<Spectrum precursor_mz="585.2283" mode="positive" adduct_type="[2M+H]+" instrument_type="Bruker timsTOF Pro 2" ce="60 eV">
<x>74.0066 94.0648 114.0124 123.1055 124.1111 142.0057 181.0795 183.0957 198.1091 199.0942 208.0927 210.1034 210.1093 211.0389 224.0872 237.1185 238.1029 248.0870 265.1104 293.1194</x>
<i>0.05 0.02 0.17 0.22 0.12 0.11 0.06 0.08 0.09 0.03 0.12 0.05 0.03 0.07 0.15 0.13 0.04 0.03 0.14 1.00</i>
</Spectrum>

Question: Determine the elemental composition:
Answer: C12H16N6OS
Question: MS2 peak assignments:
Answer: 293.1194 C12H17N6OS+, 142.0057 C4H4N3OS+, 114.0124 C3H4N3S+
Question: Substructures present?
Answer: amide
Question: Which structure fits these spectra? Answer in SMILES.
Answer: O=C(Nc1nnc(CC2CCCCC2)s1)c1c[nH]nn1
